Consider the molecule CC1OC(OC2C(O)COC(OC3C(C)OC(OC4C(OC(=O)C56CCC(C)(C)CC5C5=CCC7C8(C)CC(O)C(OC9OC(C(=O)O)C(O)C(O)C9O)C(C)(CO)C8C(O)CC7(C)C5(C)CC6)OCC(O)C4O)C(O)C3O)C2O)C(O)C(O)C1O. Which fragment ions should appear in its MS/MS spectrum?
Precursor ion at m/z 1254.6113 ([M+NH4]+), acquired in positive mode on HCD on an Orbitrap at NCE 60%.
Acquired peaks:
133.1009 999
145.1009 973
83.0489 894 C5H7O+
119.0854 874
105.0698 858
85.0283 853 C4H5O2+
157.1014 771
